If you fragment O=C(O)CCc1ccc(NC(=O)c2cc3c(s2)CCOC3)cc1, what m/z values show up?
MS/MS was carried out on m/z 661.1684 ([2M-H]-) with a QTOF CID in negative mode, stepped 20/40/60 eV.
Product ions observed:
139.0217 25
146.0610 20
190.0518 37
330.0809 100
